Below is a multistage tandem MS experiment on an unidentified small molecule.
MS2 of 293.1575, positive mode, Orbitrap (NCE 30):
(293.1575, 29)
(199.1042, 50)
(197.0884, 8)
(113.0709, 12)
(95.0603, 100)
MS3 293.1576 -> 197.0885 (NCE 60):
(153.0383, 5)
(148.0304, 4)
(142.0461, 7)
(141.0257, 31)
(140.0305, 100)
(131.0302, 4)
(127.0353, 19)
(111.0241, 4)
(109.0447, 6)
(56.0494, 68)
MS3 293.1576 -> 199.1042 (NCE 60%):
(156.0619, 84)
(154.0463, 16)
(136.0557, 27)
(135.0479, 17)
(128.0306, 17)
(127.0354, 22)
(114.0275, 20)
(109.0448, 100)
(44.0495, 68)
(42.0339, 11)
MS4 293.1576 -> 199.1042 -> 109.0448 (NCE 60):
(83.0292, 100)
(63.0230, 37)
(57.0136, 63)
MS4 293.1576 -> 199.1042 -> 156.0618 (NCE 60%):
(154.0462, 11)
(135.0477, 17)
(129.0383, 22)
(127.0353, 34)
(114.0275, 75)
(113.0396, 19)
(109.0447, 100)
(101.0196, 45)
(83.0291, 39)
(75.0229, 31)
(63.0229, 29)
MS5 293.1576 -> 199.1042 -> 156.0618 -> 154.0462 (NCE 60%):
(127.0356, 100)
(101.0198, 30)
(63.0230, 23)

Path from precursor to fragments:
C15H19F2N4+ -(C5H8N2)-> C10H11F2N2+
C15H19F2N4+ -(C5H6N2)-> C10H13F2N2+ -(C2H5N)-> C8H8F2N+ -(H2)-> C8H6F2N+
- Adduct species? [M+H]+
- Molecular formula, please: C15H18F2N4
- Connectivity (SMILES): Cc1cc(CN2CCN(c3cccc(F)c3F)CC2)n[nH]1
